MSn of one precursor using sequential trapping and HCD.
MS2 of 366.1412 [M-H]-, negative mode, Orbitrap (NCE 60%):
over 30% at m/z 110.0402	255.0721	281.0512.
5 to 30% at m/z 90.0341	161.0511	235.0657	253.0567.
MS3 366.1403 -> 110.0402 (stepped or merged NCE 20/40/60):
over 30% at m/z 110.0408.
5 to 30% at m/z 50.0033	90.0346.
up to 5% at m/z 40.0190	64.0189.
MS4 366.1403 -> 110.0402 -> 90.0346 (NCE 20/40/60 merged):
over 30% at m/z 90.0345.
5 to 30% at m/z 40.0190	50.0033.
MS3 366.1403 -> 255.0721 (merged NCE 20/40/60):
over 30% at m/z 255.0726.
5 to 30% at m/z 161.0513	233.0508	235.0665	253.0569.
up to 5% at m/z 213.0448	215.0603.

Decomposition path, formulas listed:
C21H18F2N3O- -(C15H13FN2O)-> C6H5FN- -(FH)-> C6H4N-
C21H18F2N3O- -(C6H9NO)-> C15H9F2N2-
So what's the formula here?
C21H19F2N3O
2D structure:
O=C(c1cnc2ccc(F)cc2c1Nc1cccc(F)c1)N1CCCCC1
